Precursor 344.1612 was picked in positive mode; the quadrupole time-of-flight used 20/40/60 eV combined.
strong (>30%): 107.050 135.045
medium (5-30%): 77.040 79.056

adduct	[M+H]+
formula	C18H21N3O4
fragments	135.045 C8H7O2+; 107.050 C7H7O+; 77.040 C6H5+
smiles	o1nc(C2CC2)nc1C1C(C)OCCN1C(=O)c1ccoc1C1CC1
